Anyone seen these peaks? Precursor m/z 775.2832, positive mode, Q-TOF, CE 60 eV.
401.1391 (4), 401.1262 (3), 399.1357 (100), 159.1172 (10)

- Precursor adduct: [2M+Na]+
- So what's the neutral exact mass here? 376.1457
- Write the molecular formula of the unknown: C19H24N2O4S
- Which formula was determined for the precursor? C38H48N4NaO8S2+
- Which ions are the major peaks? 159.1172 C12H15+
- What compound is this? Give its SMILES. CNS(=O)(=O)c1cc(C(=O)NC2CCc3ccc(C(C)C)cc32)c(C)o1
